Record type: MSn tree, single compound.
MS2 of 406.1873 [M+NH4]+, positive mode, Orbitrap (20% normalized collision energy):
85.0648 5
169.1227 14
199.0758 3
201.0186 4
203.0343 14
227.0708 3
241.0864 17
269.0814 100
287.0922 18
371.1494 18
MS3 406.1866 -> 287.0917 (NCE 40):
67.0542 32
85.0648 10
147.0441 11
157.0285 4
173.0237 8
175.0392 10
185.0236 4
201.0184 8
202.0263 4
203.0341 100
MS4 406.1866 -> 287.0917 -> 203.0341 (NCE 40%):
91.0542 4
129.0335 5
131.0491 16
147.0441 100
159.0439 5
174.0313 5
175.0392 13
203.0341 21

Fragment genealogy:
C21H28NO7+ -(C5H13NO2)-> C16H15O5+ -(C5H8O)-> C11H7O4+
formula	C21H24O7
class	Phenylpropanoids and polyketides > Coumarins and derivatives > Furanocoumarins
smiles	CC(C)CC(=O)OC(COc1c2occc2cc2ccc(=O)oc12)C(C)(C)O
name	Heraclenol 2'-O-isovalerate
